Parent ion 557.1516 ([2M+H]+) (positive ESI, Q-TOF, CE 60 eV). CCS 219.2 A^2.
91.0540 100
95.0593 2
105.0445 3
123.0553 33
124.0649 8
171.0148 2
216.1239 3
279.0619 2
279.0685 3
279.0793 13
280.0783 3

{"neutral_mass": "278.0725", "formula": "C13H14N2O3S", "name": "N-[(2-hydroxypyridin-4-yl)methyl]-1-phenylmethanesulfonamide", "smiles": "O=S(=O)(Cc1ccccc1)NCc1ccnc(O)c1"}
